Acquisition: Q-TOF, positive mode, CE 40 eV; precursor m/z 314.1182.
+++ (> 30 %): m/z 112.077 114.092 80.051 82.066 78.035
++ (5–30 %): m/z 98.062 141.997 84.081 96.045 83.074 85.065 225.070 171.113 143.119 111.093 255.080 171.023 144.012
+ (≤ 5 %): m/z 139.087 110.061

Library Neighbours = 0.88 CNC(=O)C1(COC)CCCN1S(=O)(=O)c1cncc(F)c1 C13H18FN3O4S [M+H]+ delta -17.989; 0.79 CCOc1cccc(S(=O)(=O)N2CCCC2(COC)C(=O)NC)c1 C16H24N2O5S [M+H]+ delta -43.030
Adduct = [M+H]+
Formula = C13H19N3O4S
Fragments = 141.997 C5H4NO2S+; 114.092 C6H12NO+; 112.077 C6H10NO+; 98.062 C5H8NO+; 84.081 C5H10N+; 82.066 C5H8N+; 80.051 C5H6N+; 78.035 C5H4N+
Smiles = O=C(NC)C1(COC)CCCN1S(=O)(=O)c1cccnc1
